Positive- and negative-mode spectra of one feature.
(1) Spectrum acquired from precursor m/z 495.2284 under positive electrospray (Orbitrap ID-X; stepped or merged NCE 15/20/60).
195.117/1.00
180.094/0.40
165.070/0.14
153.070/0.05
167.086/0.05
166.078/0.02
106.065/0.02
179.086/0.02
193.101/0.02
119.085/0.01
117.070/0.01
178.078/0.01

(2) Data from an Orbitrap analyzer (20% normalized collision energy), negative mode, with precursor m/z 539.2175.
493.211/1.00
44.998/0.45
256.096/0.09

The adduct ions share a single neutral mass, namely 494.2211 from 495.2284 as [M+H]+, 494.2193 from 539.2175 as [M+HCOO]-.
Q: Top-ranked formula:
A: C31H30N2O4
Q: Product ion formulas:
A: from the [M+HCOO]- precursor, 493.211 C31H29N2O4-
Q: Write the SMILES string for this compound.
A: Cc1ccc(C(NC(=O)Cc2ccc3oc(C(O)c4c(C)noc4C)cc3c2)c2ccccc2)c(C)c1
